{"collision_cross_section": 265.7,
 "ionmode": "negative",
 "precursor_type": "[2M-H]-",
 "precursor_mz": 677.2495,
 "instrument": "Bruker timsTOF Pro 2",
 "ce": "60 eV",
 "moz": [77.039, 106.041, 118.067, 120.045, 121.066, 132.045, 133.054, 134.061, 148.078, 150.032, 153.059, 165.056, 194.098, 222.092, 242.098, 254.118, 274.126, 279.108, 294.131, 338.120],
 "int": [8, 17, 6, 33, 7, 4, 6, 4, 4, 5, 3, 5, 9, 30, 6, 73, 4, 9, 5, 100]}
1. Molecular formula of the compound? C17H19F2NO4
2. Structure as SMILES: COc1cc(C(=O)O)ccc1CCNC(=O)C1CC2(C1)CC2(F)F
